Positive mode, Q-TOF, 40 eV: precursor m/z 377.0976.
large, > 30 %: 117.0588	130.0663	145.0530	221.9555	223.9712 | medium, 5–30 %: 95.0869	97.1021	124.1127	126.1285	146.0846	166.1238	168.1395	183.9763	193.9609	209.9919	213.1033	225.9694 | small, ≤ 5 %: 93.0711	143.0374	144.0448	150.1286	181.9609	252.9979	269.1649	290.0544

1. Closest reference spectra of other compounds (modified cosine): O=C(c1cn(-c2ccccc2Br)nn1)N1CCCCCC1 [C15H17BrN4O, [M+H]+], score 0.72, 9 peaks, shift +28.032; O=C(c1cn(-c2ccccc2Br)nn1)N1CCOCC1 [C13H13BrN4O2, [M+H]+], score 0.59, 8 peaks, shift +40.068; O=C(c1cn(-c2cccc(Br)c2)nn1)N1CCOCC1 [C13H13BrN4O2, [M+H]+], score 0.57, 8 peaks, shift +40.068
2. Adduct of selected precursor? [M+H]+
3. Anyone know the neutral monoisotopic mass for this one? 376.0899
4. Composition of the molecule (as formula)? C17H21BrN4O
5. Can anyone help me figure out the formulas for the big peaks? 145.0530 C7H5N4+; 126.1285 C8H16N+; 124.1127 C8H14N+; 97.1021 C7H13+; 95.0869 C7H11+; 93.0711 C7H9+
6. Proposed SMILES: CN(CC1CCCCC1)C(=O)c1cn(-c2ccccc2Br)nn1
